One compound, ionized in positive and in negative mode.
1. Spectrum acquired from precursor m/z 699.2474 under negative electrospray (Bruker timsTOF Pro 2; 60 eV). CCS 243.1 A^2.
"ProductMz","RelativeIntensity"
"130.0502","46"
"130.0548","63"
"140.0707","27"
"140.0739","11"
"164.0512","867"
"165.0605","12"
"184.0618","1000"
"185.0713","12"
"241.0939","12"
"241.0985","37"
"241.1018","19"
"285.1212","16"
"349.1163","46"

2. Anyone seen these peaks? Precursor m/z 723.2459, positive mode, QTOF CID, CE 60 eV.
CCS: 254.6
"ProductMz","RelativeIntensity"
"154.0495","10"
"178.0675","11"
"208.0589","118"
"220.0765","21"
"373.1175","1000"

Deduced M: 350.1273 from 699.2474 as [2M-H]-, 350.1283 from 723.2459 as [2M+Na]+.
{"formula": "C17H19FN2O5", "fragments": "from the [2M-H]- precursor, 241.0985 C14H13N2O2-; 184.0618 C8H10NO4-; 164.0512 C9H7FNO-; 130.0502 C5H8NO3-", "smiles": "O=C(O)C1CN(C(=O)CCN2C(=O)CCc3cc(F)ccc32)CCO1", "name": "4-[3-(6-fluoro-2-oxo-1,2,3,4-tetrahydroquinolin-1-yl)propanoyl]morpholine-2-carboxylic acid"}
